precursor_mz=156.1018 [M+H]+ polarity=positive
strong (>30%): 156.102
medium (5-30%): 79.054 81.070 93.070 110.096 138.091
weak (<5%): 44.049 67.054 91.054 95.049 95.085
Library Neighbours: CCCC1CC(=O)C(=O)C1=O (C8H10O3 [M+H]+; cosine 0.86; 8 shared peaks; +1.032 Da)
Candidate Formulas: C8H13NO2 (-0.7 ppm)
Formula: C8H13NO2
Groups: carboxylic acid, secondary amine, piperidine
Smiles: C1(C(=O)O)C2CCC1CNC2
Name: 3-AZABICYCLO[3.2.1]OCTANE-8-CARBOXYLIC ACID
Instrument: Orbitrap ID-X
Collision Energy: NCE 20/45/60 merged
